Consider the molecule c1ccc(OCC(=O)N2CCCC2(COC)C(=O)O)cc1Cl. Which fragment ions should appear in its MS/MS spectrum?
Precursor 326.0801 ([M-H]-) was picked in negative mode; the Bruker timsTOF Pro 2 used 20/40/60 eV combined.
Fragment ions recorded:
82.066 ... 6; 126.996 ... 100;
166.991 ... 10
Ion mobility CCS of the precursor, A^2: 175.9
